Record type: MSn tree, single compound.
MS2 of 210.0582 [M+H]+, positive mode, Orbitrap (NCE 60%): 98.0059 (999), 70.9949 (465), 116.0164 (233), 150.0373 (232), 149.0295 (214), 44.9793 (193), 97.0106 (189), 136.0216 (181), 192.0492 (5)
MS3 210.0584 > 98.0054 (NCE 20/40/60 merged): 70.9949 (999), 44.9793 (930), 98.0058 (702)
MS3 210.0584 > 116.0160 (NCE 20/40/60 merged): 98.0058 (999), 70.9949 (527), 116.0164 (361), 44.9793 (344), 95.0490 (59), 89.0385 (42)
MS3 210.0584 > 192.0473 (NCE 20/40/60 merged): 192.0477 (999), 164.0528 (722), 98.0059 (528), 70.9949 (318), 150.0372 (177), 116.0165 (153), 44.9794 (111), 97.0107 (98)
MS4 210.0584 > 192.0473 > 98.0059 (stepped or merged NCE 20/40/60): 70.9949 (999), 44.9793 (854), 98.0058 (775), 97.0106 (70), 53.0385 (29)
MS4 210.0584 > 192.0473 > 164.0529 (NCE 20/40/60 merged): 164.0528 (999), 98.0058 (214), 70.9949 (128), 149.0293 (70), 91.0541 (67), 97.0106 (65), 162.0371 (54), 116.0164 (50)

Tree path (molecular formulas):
C10H12NO2S+ -(C6H8O2)-> C4H4NS+
C10H12NO2S+ -(H2O)-> C10H10NOS+ -(C6H6O)-> C4H4NS+
C10H12NO2S+ -(H2O)-> C10H10NOS+ -(CO)-> C9H10NS+
{"formula": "C10H11NO2S", "smiles": "O=C(O)C1C2CCC1(c1cscn1)C2"}
